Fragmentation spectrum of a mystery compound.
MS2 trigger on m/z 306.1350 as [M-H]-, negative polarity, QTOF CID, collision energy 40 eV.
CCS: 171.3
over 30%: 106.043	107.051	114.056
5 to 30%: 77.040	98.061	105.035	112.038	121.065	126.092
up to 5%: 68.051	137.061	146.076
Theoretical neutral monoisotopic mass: 307.1420
Looking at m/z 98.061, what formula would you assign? C5H8NO-
Seeing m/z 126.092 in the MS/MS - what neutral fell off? C9H8O4
Elemental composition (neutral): C16H21NO5
Rings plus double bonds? 7
In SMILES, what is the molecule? COc1cccc(COC(C)C(=O)N2CCCC2C(=O)O)c1
